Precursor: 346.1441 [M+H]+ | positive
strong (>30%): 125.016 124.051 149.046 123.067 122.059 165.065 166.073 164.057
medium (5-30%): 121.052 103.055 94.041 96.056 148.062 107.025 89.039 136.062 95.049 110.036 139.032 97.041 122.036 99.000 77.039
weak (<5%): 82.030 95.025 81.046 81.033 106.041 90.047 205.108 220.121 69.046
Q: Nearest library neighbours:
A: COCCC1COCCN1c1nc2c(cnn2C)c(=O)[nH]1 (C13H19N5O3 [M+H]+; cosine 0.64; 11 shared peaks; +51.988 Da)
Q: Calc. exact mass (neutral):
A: 345.1356
Q: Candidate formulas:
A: C11H22ClF2N5O3 (-3.2 ppm), C17H20ClN5O (+3.4 ppm), C9H24ClN7O3S (+5.3 ppm); 64 CHNOPSFCl formulas within 10 ppm
Q: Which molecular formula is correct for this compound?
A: C17H20ClN5O
Q: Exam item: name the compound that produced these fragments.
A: 6-{[3-(3-chlorophenyl)-2,2-dimethylpropyl]amino}-1-methyl-1H,4H,5H-pyrazolo[3,4-d]pyrimidin-4-one
Q: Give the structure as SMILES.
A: Cn1ncc2c(=O)[nH]c(NCC(C)(C)Cc3cccc(Cl)c3)nc21
Q: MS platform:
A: Bruker timsTOF Pro 2
Q: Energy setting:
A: 60 eV
Q: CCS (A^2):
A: 180.3
